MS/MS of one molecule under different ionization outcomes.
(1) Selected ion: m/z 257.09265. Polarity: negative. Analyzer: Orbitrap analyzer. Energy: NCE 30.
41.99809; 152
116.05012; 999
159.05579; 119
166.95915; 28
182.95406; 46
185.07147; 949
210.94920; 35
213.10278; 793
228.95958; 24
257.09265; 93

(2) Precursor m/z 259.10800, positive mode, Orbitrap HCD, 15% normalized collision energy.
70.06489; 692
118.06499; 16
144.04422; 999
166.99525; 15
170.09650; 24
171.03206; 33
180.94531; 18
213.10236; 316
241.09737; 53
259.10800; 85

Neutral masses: 258.0999 from 257.09265 as [M-H]-; 258.1007 from 259.10800 as [M+H]+.
FORMULA	C14H14N2O3
FRAGMENTS	from the [M-H]- precursor, 213.10278 C13H13N2O-; 185.07147 C11H9N2O-; 159.05579 C9H7N2O-; 116.05012 C8H6N-; 41.99809 CNO-
SMILES	c1cccc2[nH]c(C(=O)NC3(C(=O)O)CCC3)cc12
